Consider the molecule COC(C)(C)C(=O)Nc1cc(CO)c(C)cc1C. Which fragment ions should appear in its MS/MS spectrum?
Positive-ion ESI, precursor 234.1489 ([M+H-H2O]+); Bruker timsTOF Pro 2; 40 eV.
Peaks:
73.065 447 C4H9O+
77.039 35 C6H5+
91.055 112 C7H7+
105.070 78 C8H9+
107.086 42 C8H11+
115.055 50 C9H7+
117.058 34 C8H7N+
117.070 49 C9H9+
129.071 76
130.065 79 C9H8N+
131.073 49 C9H9N+
132.080 40 C9H10N+
134.097 113 C9H12N+
141.070 68
142.078 137
144.081 999 C10H10N+
158.097 568 C11H12N+
159.104 413 C11H13N+
172.077 48 C11H10NO+
174.128 110 C12H16N+
Collision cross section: 154.8
